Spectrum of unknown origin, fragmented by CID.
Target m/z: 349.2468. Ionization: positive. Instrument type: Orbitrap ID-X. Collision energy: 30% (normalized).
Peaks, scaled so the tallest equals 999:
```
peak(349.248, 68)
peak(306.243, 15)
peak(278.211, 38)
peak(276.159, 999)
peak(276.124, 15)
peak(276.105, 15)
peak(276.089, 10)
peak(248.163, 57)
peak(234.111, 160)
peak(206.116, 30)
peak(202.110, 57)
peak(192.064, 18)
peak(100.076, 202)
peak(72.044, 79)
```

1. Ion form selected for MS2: [M+H]+
2. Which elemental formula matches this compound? C16H28N8O
3. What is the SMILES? CCN(CC)C(=O)CN(C#N)c1nc(NC(C)C)nc(NC(C)C)n1
